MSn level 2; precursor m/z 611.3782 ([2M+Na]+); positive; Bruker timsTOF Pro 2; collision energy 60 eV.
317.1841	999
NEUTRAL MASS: 294.1943
FORMULA: C16H26N2O3
